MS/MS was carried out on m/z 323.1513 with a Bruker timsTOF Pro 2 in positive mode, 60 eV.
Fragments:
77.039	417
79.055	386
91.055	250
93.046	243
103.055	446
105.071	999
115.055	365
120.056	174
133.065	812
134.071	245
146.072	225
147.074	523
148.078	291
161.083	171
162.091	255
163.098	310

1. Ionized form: [M+H]+
2. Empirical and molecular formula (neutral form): C18H18N4O2
3. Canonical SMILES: Cc1nn(C)c2ncc(NC(=O)C3OCCc4ccccc43)cc12
